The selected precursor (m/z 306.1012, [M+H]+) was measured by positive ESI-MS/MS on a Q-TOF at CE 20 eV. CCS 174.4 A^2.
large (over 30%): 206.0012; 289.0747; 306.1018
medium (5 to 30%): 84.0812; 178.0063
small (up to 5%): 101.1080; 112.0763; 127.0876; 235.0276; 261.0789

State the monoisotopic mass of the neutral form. 305.0931
Base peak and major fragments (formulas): 289.0747 C15H14ClN2O2+, 206.0012 C10H5ClNO2+, 84.0812 C5H10N+
What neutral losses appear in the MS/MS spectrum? H3N (ammonia) to 289.0747
Predicted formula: C15H16ClN3O2
Rings/DBs: 9
Please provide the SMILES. NC1CCCN(C(=O)c2conc2-c2ccc(Cl)cc2)C1
What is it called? 1-[3-(4-chlorophenyl)-1,2-oxazole-4-carbonyl]piperidin-3-amine
